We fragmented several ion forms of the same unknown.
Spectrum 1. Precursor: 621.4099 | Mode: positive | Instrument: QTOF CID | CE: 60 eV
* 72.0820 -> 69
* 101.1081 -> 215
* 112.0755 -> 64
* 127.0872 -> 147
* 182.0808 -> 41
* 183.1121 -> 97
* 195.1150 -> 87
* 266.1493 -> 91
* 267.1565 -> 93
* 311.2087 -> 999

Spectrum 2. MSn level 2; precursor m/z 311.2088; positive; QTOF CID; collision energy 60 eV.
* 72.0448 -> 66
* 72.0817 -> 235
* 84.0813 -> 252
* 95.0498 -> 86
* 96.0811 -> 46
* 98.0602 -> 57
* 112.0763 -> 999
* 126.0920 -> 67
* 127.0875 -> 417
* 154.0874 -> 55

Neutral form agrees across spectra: 310.2013 from 621.4099 as [2M+H]+; 310.2015 from 311.2088 as [M+H]+.
Molecular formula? C15H26N4O3
Key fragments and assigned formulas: from the [2M+H]+ precursor, 311.2087 C15H27N4O3+, 266.1493 C13H20N3O3+, 183.1121 C9H15N2O2+, 127.0872 C6H11N2O+, 101.1081 C5H13N2+
Translate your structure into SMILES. CC1C(=O)N(CCN(C)C)CN1C(=O)C1(C)CCC(=O)NC1
